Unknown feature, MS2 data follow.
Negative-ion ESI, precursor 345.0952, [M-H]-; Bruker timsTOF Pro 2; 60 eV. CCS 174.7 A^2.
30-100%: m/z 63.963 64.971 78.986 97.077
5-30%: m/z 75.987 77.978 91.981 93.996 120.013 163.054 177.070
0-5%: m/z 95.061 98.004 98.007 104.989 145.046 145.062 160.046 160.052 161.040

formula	C14H22N2O4S2
name	N-(1-methanesulfonylpiperidin-3-yl)-1-(2-methylphenyl)methanesulfonamide
smiles	Cc1ccccc1CS(=O)(=O)NC1CCCN(S(C)(=O)=O)C1
